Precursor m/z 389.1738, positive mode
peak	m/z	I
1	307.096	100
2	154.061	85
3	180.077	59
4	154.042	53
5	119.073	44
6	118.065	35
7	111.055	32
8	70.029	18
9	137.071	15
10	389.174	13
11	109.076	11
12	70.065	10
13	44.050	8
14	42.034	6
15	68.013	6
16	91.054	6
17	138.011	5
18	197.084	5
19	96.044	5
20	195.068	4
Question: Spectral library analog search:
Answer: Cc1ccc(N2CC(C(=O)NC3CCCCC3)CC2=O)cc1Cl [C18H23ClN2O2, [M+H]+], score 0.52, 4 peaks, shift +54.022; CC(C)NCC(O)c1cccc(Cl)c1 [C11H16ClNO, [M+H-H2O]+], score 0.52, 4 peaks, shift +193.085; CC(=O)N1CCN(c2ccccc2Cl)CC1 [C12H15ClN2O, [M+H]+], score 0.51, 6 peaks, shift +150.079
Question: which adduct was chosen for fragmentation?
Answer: [M+H]+
Question: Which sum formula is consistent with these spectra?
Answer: C20H25ClN4O2
Question: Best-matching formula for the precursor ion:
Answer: C20H26ClN4O2+
Question: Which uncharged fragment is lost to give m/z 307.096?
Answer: C6H10
Question: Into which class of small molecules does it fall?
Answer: Piperazines
Question: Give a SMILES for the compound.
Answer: O=c1cc(N2CCN(c3cccc(Cl)c3)CC2)[nH]c(=O)n1C1CCCCC1
Question: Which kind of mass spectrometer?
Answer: Orbitrap ID-X, MSn scans merged into one pseudo-MS2
Question: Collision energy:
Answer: NCE 20/30/40/60 merged
